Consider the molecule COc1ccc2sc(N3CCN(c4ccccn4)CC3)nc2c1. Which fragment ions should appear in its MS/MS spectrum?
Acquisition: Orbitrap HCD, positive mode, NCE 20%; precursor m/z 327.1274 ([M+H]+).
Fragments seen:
98.096: 22 / 121.076: 383 [C7H9N2+] / 147.092: 72 [C9H11N2+] / 207.059: 111 [C10H11N2OS+] / 327.128: 999 [C17H19N4OS+]
